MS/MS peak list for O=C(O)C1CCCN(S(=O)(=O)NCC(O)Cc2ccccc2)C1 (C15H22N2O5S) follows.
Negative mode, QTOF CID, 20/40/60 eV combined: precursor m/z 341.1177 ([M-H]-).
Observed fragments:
64.9703 3
91.9811 5
110.0608 6
128.0720 35
148.0448 5
190.0184 14
212.0388 100
341.1180 69
CCS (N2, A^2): 175.1
